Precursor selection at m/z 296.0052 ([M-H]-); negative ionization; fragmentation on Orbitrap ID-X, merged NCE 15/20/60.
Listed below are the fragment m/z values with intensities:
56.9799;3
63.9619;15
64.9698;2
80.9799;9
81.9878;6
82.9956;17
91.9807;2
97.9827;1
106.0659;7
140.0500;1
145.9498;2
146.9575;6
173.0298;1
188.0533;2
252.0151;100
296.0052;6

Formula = C12H11NO4S2
Smiles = CN(c1ccccc1)S(=O)(=O)c1csc(C(=O)O)c1
